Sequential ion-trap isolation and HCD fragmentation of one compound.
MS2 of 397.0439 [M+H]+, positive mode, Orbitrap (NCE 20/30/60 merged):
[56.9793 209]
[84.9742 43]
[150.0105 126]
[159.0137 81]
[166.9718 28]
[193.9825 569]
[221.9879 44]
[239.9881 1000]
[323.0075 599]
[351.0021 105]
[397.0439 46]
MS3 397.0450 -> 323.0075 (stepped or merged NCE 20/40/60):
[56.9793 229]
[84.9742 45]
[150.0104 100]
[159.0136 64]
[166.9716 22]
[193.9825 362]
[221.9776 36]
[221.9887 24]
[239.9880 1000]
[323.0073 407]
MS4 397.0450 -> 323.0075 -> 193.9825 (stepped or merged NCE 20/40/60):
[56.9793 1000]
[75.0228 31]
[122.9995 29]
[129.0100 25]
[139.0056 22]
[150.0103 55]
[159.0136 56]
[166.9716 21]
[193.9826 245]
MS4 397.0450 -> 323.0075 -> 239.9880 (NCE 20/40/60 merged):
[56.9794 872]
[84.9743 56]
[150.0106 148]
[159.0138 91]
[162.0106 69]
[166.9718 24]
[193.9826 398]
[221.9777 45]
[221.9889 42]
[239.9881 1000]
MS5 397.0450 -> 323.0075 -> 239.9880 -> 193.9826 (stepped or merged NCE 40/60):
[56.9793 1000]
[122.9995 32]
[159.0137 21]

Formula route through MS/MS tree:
C17H18ClN2O3S2+ -(C3H6O2)-> C14H12ClN2OS2+ -(C5H7NOS)-> C9H5ClNS+
formula: C17H17ClN2O3S2
smiles: C(=O)(OCC)C1CSCCN1C(=O)c1csc(-c2ccccc2Cl)n1
